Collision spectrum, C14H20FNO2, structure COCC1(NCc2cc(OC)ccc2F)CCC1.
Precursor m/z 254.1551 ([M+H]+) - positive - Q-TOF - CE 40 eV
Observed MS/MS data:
strong (>30%): 139.0559 [C8H8FO+] 109.0452 [C7H6F+]
medium (5-30%): 67.0544 [C5H7+] 91.0550 96.0373 [C6H5F+] 83.0289 [C5H4F+]
weak (<5%): 124.0323 [C7H5FO+] 95.0296 [C6H4F+] 65.0384 [C5H5+]
